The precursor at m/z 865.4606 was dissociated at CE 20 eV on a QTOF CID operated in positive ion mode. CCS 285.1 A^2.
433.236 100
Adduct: [2M+H]+
Formula: C24H28N6O2
Fragments: 433.236 C24H29N6O2+
